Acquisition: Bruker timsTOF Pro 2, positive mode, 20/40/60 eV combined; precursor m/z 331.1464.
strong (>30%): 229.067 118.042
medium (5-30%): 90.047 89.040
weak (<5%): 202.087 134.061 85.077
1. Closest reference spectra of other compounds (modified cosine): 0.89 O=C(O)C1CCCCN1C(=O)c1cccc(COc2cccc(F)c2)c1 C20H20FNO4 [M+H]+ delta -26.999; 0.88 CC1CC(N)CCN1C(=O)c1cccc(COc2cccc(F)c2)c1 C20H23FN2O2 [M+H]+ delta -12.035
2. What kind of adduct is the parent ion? [M+H]+
3. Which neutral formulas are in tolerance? C17H24ClFO3 (-2.1 ppm), C18H19FN2O3 (+3.5 ppm), C15H23ClF4O (+5.4 ppm), C13H19F5N2O2 (+7.4 ppm); 59 CHNOPSFCl formulas within 10 ppm
4. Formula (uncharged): C18H19FN2O3
5. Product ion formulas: 229.067 C14H10FO2+
6. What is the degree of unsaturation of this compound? 10
7. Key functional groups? amide, benzene ring, aryl fluoride
8. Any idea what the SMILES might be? NC(=O)CCCNC(=O)c1cccc(COc2cccc(F)c2)c1
